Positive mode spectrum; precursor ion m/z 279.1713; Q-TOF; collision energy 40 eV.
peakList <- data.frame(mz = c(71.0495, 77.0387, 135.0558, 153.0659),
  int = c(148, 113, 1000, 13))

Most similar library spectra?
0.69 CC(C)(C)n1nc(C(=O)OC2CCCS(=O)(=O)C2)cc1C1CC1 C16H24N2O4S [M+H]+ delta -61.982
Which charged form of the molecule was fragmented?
[M+H]+
MolecularFormula:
C15H22N2O3
Fragment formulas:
135.0558 C7H7N2O+; 71.0495 C4H7O+
Structure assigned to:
(3S)-oxolan-3-yl 1-tert-butyl-5-cyclopropyl-1H-pyrazole-3-carboxylate
Top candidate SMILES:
CC(C)(C)n1nc(C(=O)OC2CCOC2)cc1C1CC1
